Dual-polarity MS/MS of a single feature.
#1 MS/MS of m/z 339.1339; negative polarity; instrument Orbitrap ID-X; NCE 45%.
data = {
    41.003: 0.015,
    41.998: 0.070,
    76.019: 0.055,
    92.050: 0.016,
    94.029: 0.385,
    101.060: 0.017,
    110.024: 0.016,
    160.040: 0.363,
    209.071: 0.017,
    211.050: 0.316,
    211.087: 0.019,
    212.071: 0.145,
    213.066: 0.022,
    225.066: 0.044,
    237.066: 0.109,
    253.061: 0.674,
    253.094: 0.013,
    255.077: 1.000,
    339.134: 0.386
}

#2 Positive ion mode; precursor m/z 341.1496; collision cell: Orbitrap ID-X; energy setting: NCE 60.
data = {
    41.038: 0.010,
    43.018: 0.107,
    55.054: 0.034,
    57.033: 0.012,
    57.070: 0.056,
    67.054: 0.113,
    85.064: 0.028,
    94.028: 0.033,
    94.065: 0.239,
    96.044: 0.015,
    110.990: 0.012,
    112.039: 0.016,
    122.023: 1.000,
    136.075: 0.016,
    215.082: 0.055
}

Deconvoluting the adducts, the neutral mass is 340.1412 from 339.1339 as [M-H]-; 340.1423 from 341.1496 as [M+H]+.
- Predicted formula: C19H20N2O4
- For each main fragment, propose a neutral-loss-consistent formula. from the [M+H]+ precursor, 122.023 C6H4NO2+, 94.065 C6H8N+, 67.054 C5H7+, 57.070 C4H9+, 43.018 C2H3O+
- Deduced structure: CC(=O)c1cccc(NC(=O)c2ccc(OC3CCOCC3)nc2)c1
- So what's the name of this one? N-(3-acetylphenyl)-6-(oxan-4-yloxy)pyridine-3-carboxamide
